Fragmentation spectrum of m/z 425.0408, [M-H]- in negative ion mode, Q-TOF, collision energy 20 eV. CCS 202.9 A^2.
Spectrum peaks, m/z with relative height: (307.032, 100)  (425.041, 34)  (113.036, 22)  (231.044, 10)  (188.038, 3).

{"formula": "C18H19ClN2O4S2", "name": "3-{[5-(4-chlorophenyl)thiophen-2-yl]formamido}-N-(1,1-dioxo-1lambda6-thiolan-3-yl)propanamide", "smiles": "O=C(CCNC(=O)c1ccc(-c2ccc(Cl)cc2)s1)NC1CCS(=O)(=O)C1"}
